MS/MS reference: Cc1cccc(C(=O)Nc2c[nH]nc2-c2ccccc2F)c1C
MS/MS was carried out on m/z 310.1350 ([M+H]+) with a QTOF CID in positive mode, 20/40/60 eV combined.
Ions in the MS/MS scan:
MZ:
77.040 79.056 103.056 105.071 133.066 186.047 204.058 310.136
norm. int.:
7 8 7 44 48 4 7 100
Collision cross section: 179.2
